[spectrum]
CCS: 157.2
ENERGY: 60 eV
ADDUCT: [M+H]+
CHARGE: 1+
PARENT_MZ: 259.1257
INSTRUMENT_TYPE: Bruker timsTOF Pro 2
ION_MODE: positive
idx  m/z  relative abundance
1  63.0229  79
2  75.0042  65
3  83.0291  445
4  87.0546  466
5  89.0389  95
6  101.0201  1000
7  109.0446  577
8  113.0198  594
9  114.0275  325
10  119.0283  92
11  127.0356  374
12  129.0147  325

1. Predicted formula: C12H16F2N2O2
2. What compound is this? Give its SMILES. N(CCOc1ccc(F)cc1F)C(=O)NC(C)C
